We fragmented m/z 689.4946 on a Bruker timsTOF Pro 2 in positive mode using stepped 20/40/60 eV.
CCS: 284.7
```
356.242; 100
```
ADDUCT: [2M+Na]+
FORMULA: C18H31N5O
FRAGMENTS: 356.242 C18H31N5NaO+
RDBE: 6
